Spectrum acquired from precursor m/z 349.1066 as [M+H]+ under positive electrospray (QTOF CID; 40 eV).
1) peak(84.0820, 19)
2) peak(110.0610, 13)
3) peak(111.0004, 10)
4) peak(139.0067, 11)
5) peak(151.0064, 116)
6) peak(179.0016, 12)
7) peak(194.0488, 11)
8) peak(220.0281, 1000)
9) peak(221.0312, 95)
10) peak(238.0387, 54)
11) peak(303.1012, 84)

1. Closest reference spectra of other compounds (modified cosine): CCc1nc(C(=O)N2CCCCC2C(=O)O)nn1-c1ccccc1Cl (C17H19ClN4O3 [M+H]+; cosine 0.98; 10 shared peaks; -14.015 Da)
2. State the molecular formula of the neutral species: C16H17ClN4O3
3. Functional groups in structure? carboxylic acid, amide, benzene ring, piperidine, aryl chloride
4. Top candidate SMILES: Cc1nc(C(=O)N2CCCCC2C(=O)O)nn1-c1ccc(Cl)cc1
